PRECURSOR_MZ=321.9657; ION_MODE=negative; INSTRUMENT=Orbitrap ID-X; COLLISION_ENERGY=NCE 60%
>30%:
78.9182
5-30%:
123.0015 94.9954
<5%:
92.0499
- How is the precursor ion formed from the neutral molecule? [M-H]-
- Give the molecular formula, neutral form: C12H10BrN3OS
- Which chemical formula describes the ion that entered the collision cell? C12H9BrN3OS-
- Rings/DBs: 9
- Please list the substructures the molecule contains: urea; benzene ring; thiophene; aryl bromide
- Identify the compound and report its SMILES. O=C(NN=Cc1ccc(Br)s1)Nc1ccccc1
